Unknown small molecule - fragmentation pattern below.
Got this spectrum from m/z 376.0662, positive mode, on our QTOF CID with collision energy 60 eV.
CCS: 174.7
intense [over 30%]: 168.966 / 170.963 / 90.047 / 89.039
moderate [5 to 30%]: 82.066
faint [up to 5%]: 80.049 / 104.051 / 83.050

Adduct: [M+H]+
Neutral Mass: 375.0582
Formula: C17H18BrN3O2
Groups: benzene ring, aryl bromide
Smiles: CCc1noc(CC)c1Cc1nc(Cc2cccc(Br)c2)no1
